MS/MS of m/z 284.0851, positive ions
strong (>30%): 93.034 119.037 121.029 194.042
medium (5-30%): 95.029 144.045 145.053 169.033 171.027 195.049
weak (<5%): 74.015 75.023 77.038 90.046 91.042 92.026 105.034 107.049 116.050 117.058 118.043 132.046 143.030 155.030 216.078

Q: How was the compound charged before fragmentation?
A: [M+H]+
Q: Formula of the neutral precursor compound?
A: C12H11F2N3O3
Q: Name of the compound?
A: 2-{5-[4-(difluoromethoxy)phenyl]-1,2,4-oxadiazol-3-yl}-N-methylacetamide
Q: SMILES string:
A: CNC(=O)Cc1noc(-c2ccc(OC(F)F)cc2)n1
Q: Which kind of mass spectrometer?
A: Bruker timsTOF Pro 2
Q: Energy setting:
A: 60 eV
Q: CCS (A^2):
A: 160.6
